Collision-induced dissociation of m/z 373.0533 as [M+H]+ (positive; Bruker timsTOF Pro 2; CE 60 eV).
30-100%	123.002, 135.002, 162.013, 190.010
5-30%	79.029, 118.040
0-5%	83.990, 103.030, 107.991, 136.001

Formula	C17H13ClN4O2S
Smiles	CC1CN(C(=O)c2csc(-c3cnccn3)n2)c2cccc(Cl)c2O1
Name	8-chloro-2-methyl-4-[2-(pyrazin-2-yl)-1,3-thiazole-4-carbonyl]-3,4-dihydro-2H-1,4-benzoxazine
